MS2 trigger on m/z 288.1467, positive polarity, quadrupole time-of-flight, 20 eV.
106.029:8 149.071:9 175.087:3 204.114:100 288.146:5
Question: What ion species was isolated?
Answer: [M+H]+
Question: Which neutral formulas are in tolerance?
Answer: C8H23Cl2N7 (+0.8 ppm), C9H20F3N5S (+0.9 ppm), C14H17N5O2 (+4.2 ppm); 20 CHNOPSFCl formulas within 10 ppm
Question: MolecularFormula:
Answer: C14H17N5O2
Question: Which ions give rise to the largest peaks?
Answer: 204.114 C11H14N3O+; 149.071 C8H9N2O+; 106.029 C6H4NO+
Question: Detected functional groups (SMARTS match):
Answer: amide; tertiary amine; pyridine; piperazine
Question: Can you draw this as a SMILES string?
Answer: Cc1nc(CN2CCN(C(=O)c3cccnc3)CC2)no1
